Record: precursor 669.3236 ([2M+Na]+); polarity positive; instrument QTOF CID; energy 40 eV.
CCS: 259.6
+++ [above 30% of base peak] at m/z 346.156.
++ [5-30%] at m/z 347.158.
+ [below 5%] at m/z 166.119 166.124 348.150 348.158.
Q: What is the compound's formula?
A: C16H25N3O2S
Q: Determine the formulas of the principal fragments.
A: 346.156 C16H25N3NaO2S+
Q: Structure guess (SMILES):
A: CC(C)C1OCCC1CNC(=O)NC(c1nccs1)C1CC1
